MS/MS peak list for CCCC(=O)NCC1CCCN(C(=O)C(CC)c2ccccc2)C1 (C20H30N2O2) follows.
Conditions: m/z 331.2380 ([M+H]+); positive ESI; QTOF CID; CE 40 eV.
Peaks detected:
mz <- c(91.0549, 185.1657, 98.0973, 119.0863, 115.1239, 96.0813, 84.0812, 167.1553, 261.1964)
intensity <- c(1.00, 0.45, 0.43, 0.30, 0.25, 0.05, 0.03, 0.03, 0.03)
